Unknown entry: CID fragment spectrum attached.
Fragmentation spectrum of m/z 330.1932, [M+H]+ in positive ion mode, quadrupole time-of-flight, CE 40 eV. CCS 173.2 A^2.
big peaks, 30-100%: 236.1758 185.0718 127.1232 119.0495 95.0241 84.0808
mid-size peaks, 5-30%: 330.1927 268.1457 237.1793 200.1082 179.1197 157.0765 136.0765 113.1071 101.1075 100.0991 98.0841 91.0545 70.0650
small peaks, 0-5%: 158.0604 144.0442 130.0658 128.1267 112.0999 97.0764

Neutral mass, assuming [M+H]+: 330.1932 - 1.0073 = 329.1859 Da.
Filtering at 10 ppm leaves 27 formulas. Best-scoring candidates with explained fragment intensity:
C14H24FN5O3 -1.2 ppm, 74%
C17H23N5O2 +2.3 ppm, 98%
C9H27N7O4S +4.3 ppm, 74%
C12H24ClN9 +4.9 ppm, 93%
C12H21F2N9 -8.7 ppm, 84%
We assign C17H23N5O2, which fits the MS/MS peaks best (+2.3 ppm; RDBE = 9).
Breaking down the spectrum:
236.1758 C13H22N3O+, loss of C4H2N2O
185.0718 C11H9N2O+, loss of C6H15N3O
127.1232 C7H15N2+, loss of C10H9N3O2
119.0495 C8H7O+, loss of C9H17N5O
113.1071 C6H13N2+, loss of C11H11N3O2
100.0991 C5H12N2+, loss of C12H12N3O2
95.0241 C4H3N2O+, loss of C13H21N3O
84.0808 C5H10N+, loss of C12H14N4O2
70.0650 C4H8N+, loss of C13H16N4O2
Candidate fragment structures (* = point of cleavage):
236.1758 *Nc1ccc(OCCN2CCN(C)CC2)cc1
127.1232 *CCN1CCN(C)CC1
119.0495 *CCOc1ccc(*)cc1
113.1071 *CN1CCN(C)CC1
ID: CN1CCN(CCOc2ccc(NC(=O)c3cnc[nH]3)cc2)CC1  FORMULA: C17H23N5O2
